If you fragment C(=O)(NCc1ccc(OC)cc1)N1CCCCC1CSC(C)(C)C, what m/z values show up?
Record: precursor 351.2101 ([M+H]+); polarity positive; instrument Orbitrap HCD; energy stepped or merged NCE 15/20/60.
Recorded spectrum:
picco 57.0697: 8
picco 81.0696: 10
picco 91.0540: 2
picco 98.0962: 7
picco 115.0575: 4
picco 121.0647: 100
picco 132.0841: 11
picco 141.1023: 28
picco 158.0635: 14
picco 188.1469: 26
picco 261.1598: 6
picco 295.1477: 11
picco 351.2099: 3
